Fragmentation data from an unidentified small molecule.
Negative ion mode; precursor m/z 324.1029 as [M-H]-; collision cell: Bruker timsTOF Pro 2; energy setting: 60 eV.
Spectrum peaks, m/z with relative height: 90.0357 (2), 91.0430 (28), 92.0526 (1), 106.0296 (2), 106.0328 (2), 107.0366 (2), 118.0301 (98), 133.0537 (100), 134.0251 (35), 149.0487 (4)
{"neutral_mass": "325.1096", "precursor_ion": "C14H18N3O4S-", "fragments": "133.0537 C8H7NO-; 118.0301 C7H4NO-; 91.0430 C6H5N-", "formula": "C14H19N3O4S", "rdbe": "7", "groups": "amide; sulfonamide; benzene ring; piperazine", "smiles": "CC(=O)Nc1ccc(S(=O)(=O)N2CCN(C(C)=O)CC2)cc1"}
